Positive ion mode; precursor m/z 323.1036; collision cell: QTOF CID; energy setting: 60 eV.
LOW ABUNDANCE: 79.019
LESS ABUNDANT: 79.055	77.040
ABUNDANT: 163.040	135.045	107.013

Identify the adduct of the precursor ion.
[M+H]+
Molecular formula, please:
C18H14N2O4
Top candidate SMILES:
O=C(Nc1ccc(-c2cnco2)cc1)c1ccc2c(c1)OCCO2
